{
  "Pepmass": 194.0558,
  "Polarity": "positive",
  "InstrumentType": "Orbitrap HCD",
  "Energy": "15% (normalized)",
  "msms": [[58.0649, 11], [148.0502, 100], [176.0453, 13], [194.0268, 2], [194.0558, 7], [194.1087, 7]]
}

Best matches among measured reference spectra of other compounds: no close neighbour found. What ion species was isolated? [M+H]+. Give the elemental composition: C8H7N3O3. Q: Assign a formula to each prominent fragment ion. 176.0453 C8H6N3O2+, 148.0502 C7H6N3O+.
